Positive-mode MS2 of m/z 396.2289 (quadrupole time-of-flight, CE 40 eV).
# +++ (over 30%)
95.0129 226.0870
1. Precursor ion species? [M+H]+
2. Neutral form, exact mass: 395.2209
3. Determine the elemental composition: C23H29N3O3
4. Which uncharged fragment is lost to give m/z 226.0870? C9H18N2O
5. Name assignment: N,N-diethyl-1-[2-(furan-2-carbonyl)-1,2,3,4-tetrahydroisoquinoline-3-carbonyl]pyrrolidin-3-amine
6. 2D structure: c1(C(=O)N2Cc3ccccc3CC2C(=O)N2CCC(N(CC)CC)C2)ccco1
